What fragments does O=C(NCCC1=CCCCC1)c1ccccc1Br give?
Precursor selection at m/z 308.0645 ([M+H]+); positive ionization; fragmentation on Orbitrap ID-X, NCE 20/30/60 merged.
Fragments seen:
**big peaks** 308.065, 199.970, 182.944, 67.054
**mid-size peaks** 211.971, 109.101, 94.041
**small peaks** 44.013
